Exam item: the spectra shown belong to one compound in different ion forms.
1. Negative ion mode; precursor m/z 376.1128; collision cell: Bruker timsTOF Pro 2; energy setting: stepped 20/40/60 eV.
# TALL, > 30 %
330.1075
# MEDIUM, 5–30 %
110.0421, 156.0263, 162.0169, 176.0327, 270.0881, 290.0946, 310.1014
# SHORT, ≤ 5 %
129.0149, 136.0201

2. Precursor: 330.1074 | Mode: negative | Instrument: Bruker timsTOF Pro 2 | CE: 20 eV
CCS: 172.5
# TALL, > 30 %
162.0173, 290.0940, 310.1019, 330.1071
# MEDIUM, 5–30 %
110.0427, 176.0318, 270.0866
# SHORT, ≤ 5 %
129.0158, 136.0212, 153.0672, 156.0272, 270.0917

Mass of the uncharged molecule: 331.1146 from 376.1128 as [M+HCOO]-; 331.1147 from 330.1074 as [M-H]-.
1. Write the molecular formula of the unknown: C14H16F3N3O3
2. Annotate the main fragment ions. from the [M-H]- precursor, 310.1019 C14H14F2N3O3-, 290.0940 C14H13FN3O3-, 270.0866 C12H11F3N3O-, 162.0173 C6H3F3NO-, 153.0672 C7H9N2O2-
3. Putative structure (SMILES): NC(=O)C1CCCN(C(=O)Cn2cc(C(F)(F)F)ccc2=O)C1
